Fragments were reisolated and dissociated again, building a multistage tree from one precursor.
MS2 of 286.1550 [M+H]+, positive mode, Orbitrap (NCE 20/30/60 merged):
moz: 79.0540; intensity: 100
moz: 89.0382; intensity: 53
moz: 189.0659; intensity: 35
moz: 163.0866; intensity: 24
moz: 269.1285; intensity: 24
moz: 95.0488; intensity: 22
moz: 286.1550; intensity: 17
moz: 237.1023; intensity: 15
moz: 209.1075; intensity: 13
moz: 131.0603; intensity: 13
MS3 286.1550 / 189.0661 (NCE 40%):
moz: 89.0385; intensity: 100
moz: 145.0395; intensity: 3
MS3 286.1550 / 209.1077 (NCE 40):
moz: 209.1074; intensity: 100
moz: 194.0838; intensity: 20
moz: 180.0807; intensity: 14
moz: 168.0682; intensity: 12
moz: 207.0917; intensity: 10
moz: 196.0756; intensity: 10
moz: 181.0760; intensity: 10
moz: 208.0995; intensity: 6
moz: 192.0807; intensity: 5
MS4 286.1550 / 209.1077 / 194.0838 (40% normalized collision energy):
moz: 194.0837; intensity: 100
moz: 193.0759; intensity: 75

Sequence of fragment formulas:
C16H20N3O2+, minus C6H11N gives C10H9N2O2+
C16H20N3O2+, minus C2H7NO2 gives C14H13N2+, minus CH3 gives C13H10N2+
Formula: C16H19N3O2
Smiles: COCc1ccc(-c2noc(C3CC(N)C4CC34)n2)cc1
